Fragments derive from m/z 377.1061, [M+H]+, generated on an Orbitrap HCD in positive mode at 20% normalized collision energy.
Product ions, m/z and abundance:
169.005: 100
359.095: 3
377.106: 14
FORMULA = C19H18ClFN2O3
FRAGMENTS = 169.005 C8H6ClO2+
SMILES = COc1ccc(Cl)cc1C(=O)NCC1CC(=O)N(c2ccc(F)cc2)C1
